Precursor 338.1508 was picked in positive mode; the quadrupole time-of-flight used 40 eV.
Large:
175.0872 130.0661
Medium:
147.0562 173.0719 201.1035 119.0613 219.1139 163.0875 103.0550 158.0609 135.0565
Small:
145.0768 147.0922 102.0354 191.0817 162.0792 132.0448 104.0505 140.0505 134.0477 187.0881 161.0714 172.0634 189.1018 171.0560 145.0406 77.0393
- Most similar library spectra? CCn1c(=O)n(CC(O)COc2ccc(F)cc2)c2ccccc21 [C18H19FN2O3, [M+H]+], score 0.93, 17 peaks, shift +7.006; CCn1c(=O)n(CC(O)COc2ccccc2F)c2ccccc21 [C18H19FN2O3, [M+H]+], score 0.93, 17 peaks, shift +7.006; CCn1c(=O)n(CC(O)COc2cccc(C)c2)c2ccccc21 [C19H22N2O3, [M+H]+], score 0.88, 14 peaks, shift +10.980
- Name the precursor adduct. [M+H]+
- Neutral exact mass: 337.1426
- Possible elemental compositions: C19H19N3O3 (+2.6 ppm), C14H28ClN3S2 (+6.5 ppm), C12H24FN5OS2 (+8.6 ppm), C24H19NO (-9.3 ppm), C17H18F3N3O (+9.9 ppm); 49 CHNOPSFCl formulas within 10 ppm
- MolecularFormula: C19H19N3O3
- Assign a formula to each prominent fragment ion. 175.0872 C10H11N2O+; 147.0562 C8H7N2O+; 130.0661 C9H8N+
- Top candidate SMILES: C(#N)c1ccc(OCC(O)Cn2c(=O)n(CC)c3ccccc32)cc1
- Name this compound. 4-[3-(3-ethyl-2-oxo-2,3-dihydro-1H-1,3-benzodiazol-1-yl)-2-hydroxypropoxy]benzonitrile
